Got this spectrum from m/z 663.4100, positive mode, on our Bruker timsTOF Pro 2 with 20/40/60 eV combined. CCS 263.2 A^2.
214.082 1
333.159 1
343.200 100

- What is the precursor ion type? [2M+Na]+
- Exact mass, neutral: 320.2100
- Molecular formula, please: C18H28N2O3
- What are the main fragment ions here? 343.200 C18H28N2NaO3+
- From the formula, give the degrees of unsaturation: 6
